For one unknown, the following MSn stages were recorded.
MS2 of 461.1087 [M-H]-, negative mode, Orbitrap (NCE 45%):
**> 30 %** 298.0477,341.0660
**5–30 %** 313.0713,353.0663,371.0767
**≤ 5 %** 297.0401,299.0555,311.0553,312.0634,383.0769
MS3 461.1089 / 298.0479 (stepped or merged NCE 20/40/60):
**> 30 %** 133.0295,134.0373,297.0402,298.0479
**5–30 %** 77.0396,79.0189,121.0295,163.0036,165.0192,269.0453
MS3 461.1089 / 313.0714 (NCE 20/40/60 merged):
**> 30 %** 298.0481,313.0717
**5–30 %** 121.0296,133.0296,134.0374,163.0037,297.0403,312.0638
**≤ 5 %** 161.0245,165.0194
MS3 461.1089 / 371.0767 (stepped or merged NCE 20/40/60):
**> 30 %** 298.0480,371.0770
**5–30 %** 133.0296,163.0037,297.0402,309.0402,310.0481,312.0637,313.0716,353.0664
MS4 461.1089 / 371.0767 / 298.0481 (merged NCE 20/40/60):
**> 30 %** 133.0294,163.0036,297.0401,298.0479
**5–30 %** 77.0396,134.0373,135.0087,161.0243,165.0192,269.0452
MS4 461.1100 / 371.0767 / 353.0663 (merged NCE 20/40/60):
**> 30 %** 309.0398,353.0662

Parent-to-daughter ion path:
C22H21O11-, minus C6H11O5 gives C16H10O6-
C22H21O11-, minus C5H8O5 gives C17H13O6-
C22H21O11-, minus C3H6O3 gives C19H15O8-, minus C3H5O2 gives C16H10O6-
C22H21O11-, minus C3H6O3 gives C19H15O8-, minus H2O gives C19H13O7-
{"formula": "C22H22O11", "class": "Phenylpropanoids and polyketides / Flavonoids", "np_class": "Shikimates and Phenylpropanoids > Flavonoids", "smiles": "COc1cc(-c2cc(=O)c3c(O)c(C4OC(CO)C(O)C(O)C4O)c(O)cc3o2)ccc1O", "name": "Isoscoparin"}
